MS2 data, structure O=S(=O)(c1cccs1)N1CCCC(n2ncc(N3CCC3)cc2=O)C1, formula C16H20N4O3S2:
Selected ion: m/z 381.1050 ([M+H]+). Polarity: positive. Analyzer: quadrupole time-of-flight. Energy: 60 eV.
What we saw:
82.065(3) "C5H8N+"; 82.996(10) "C4H3S+"; 98.990(35); 122.048(2) "C6H6N2O+"; 124.052(17) "C5H6N3O+"; 146.958(100) "C4H3O2S2+"; 152.083(12) "C7H10N3O+".
Ion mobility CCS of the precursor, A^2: 184.7
